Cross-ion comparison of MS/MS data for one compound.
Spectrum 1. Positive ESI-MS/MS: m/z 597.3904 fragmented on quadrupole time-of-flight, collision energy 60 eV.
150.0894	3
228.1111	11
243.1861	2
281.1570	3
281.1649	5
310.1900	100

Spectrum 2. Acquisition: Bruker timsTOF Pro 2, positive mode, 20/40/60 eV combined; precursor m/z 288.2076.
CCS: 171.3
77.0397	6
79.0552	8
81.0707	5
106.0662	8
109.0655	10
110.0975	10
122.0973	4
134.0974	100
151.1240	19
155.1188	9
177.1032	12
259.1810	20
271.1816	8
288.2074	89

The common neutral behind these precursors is 287.2006 from 597.3904 as [2M+Na]+, 287.2003 from 288.2076 as [M+H]+.
Anyone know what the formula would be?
C17H25N3O
Interpreted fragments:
from the [2M+Na]+ precursor, 310.1900 C17H25N3NaO+; 228.1111 C11H15N3NaO+
Which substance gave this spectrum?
N-[2-(3,5-dimethylpyridin-2-yl)ethyl]-2-azaspiro[3.4]octane-1-carboxamide
SMILES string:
Cc1cnc(CCNC(=O)C2NCC23CCCC3)c(C)c1
